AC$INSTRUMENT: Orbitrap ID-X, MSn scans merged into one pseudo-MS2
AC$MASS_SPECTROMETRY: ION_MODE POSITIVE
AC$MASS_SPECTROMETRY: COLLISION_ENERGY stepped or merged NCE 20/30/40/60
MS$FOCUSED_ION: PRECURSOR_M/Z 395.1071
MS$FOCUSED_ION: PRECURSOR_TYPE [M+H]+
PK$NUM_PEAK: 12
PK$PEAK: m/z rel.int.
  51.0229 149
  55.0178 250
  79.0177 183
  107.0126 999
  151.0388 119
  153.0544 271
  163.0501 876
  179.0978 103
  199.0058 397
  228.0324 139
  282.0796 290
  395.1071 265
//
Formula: C18H19FN2O5S
Smiles: O=S(=O)(c1ccc2c(c1)OCCO2)N1CCC(COc2ccc(F)cn2)C1
